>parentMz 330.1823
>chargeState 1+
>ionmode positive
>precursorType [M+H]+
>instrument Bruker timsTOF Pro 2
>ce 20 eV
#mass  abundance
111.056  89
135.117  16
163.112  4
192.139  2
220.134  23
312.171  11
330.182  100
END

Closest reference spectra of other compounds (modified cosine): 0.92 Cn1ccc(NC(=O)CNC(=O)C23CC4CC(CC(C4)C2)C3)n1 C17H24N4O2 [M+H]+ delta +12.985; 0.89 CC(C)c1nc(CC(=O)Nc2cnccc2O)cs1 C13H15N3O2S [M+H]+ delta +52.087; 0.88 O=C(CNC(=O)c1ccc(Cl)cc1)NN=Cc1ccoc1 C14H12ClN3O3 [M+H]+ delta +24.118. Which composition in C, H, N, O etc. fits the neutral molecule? C18H23N3O3. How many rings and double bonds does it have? 9. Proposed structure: O=C(CNC(=O)C12CC3CC(CC(C3)C1)C2)Nc1ncccc1O.
